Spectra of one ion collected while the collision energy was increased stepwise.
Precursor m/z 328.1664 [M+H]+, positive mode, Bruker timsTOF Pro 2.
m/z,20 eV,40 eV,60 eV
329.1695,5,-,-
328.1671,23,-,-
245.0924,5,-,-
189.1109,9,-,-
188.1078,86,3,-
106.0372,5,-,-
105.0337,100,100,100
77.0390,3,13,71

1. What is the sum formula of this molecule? C18H21N3O3
2. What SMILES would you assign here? c1cccc(C(=O)N2CCCCC2c2nnc(C3CCCO3)o2)c1
